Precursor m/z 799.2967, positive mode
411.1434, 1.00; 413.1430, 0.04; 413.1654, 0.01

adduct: [2M+Na]+
neutral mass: 388.1535
formula: C22H20N4O3
instrument: Bruker timsTOF Pro 2
collision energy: 40 eV
ccs: 285.3
